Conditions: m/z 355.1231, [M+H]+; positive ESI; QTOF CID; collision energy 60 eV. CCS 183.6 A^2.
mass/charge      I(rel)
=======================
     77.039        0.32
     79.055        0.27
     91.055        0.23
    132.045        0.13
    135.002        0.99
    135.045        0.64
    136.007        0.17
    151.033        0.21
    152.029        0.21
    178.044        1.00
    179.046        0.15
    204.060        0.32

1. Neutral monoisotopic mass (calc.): 354.1150
2. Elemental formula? C18H18N4O2S
3. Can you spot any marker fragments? 91.055 = benzyl/tropylium; 77.039 = phenyl
4. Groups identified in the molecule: carboxylic acid, tertiary amine, benzene ring, piperazine, thiophene, pyrimidine
5. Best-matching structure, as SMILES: O=C(O)c1ccccc1CN1CCN(c2ncnc3sccc23)CC1
